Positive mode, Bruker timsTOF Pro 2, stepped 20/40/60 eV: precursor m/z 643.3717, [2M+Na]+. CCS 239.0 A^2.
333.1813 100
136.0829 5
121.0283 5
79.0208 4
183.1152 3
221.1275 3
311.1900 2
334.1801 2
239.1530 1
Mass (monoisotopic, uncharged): 310.1906. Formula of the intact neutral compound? C17H22N6. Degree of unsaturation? 10. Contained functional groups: tertiary amine; nitrile; benzene ring; piperazine. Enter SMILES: Cc1nnc(CN2CCN(Cc3ccc(C#N)cc3)CC2)n1C.
